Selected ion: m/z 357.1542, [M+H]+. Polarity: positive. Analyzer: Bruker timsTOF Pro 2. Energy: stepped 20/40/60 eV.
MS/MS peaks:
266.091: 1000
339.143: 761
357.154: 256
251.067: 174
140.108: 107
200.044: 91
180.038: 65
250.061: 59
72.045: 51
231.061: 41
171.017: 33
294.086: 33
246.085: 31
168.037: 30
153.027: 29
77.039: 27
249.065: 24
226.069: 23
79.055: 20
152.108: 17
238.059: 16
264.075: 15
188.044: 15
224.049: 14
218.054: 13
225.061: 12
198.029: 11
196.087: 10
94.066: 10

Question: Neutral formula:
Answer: C16H19F3N4O2
Question: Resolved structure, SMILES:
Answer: CN(C)C(=O)CC1(O)CCCN(c2nc(C(F)(F)F)ccc2C#N)C1
